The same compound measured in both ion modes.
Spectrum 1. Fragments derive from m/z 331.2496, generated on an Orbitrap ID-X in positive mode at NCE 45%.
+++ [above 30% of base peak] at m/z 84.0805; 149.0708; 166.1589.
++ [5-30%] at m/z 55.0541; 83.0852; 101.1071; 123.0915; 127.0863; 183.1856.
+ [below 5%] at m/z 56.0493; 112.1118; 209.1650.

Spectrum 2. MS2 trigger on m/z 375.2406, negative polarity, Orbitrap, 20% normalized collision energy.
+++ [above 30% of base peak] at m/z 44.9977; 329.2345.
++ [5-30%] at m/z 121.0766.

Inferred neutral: 330.2423 from 331.2496 as [M+H]+; 330.2424 from 375.2406 as [M+HCOO]-
Question: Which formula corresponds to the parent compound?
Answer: C19H30N4O
Question: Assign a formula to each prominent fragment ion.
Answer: from the [M+H]+ precursor, 166.1589 C11H20N+, 149.0708 C8H9N2O+, 127.0863 C6H11N2O+, 101.1071 C5H13N2+, 84.0805 C5H10N+
Question: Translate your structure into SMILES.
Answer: Cc1ccc(NC(=O)NCC2CCCN2C2CCCCC2)c(C)n1
